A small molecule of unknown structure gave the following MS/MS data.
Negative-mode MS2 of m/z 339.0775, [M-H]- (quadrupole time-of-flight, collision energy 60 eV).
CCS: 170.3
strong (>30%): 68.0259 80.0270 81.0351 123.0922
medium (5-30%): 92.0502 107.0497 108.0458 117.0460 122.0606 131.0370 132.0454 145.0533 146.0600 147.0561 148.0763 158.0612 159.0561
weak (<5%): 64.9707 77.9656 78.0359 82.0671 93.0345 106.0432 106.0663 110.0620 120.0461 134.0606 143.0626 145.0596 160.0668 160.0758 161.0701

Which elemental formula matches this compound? C13H16N4O5S. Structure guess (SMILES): Cc1cc(S(=O)(=O)N2CCCC(n3ccnn3)C2)oc1C(=O)O. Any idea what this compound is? 3-methyl-5-{[3-(1H-1,2,3-triazol-1-yl)piperidin-1-yl]sulfonyl}furan-2-carboxylic acid.
